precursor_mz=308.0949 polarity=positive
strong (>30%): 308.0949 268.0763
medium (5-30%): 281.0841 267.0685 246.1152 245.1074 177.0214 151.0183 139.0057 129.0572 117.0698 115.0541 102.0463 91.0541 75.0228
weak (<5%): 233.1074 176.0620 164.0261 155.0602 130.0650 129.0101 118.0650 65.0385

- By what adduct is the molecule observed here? [M+H]+
- Which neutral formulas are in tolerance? C18H14ClN3 (0.0 ppm), C7H19ClFN5O3S (-1.6 ppm), C9H18N5O3PS (+2.7 ppm); 24 CHNOPSFCl formulas within 5 ppm
- Formula: C18H14ClN3
- Annotated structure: Cc1ccc(-c2cc(CC#N)n(-c3ccc(Cl)cc3)n2)cc1
- Which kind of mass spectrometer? Orbitrap ID-X, MSn scans merged into one pseudo-MS2
- Collision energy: merged NCE 20/40/45/60
